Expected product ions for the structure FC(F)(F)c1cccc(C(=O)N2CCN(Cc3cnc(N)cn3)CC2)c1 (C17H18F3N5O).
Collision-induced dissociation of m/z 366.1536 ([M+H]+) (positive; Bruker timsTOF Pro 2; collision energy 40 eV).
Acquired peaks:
ABUNDANT, 30-100%:
108.0560
LESS ABUNDANT, 5-30%:
173.0216 81.0449
LOW ABUNDANCE, 0-5%:
259.1058 216.0630
Collision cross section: 190.2
